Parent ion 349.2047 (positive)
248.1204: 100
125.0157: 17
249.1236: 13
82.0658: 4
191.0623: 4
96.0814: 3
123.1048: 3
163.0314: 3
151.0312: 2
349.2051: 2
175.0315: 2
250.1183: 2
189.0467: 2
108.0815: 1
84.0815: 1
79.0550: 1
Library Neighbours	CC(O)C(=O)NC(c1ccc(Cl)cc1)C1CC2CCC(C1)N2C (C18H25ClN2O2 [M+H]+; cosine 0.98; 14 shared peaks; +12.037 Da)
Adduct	[M+H]+
Neutral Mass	348.1968
Candidate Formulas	C17H32O5S (+1.1 ppm), C20H29ClN2O (+1.7 ppm), C18H28N4OS (-2.8 ppm); 32 CHNOPSFCl formulas within 10 ppm
Formula	C20H29ClN2O
Diagnostic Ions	125.0157 = chlorobenzyl
Rdbe	7
Groups	amide; tertiary amine; benzene ring; piperidine; pyrrolidine; aryl chloride
Smiles	C1C(C(NC(=O)CC(C)C)c2ccc(Cl)cc2)CC2CCC1N2C
Instrument	Bruker timsTOF Pro 2
Collision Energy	40 eV
Ccs	189.9
